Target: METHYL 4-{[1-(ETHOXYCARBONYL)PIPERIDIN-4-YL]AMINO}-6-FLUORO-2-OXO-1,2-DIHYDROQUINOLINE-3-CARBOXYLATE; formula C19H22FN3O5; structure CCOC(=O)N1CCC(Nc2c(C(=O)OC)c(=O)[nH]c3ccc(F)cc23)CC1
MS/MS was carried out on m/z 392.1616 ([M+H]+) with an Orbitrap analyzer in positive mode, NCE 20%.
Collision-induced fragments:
STRONG (above 30% of base peak): 360.1348 [C18H19FN3O4+], 342.1244 [C18H17FN3O3+] | MEDIUM (5-30%): 154.0861 [C8H12NO2+], 392.1613 [C19H23FN3O5+], 271.0878 [C15H12FN2O2+], 241.0772 [C14H10FN2O+] | WEAK (below 5%): 314.0934 [C16H13FN3O3+]
